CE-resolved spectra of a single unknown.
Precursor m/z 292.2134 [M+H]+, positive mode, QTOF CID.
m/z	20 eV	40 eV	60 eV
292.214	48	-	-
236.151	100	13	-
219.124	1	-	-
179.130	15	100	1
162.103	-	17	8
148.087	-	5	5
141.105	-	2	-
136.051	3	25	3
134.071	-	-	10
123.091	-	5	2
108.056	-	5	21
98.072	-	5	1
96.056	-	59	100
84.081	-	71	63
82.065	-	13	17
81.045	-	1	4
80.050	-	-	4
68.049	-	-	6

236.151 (C11H18N5O+) rules the low-energy spectrum, and 96.056 (C4H6N3+) rules the high-energy one.
Q: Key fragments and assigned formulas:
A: 236.151 C11H18N5O+; 179.130 C9H15N4+; 162.103 C9H12N3+; 108.056 C5H6N3+; 96.056 C4H6N3+; 84.081 C5H10N+; 82.065 C5H8N+
Q: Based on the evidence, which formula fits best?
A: C15H25N5O
Q: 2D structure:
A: CC(C)(C)NCC(=O)N1CCC(Nc2cccnn2)CC1
